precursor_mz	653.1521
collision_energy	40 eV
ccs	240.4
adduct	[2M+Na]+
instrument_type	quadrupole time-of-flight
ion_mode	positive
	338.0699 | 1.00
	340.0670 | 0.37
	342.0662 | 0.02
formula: C13H18ClN3O2S
fragments: 338.0699 C13H18ClN3NaO2S+
